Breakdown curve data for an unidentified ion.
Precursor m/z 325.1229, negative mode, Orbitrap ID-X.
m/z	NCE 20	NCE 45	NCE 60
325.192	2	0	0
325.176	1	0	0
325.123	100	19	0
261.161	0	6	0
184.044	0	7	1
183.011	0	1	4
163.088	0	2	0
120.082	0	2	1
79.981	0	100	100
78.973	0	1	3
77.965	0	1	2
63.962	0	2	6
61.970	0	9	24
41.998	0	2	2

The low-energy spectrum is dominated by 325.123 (C15H21N2O4S-), the high-energy spectrum by 79.981 (H2NO2S-).
adduct: [M-H]-
fragments: 79.981 H2NO2S-, 61.970 NOS-
formula: C15H22N2O4S
smiles: Cc1cc(C(=O)NC2CCCOCC2)cc(S(N)(=O)=O)c1C
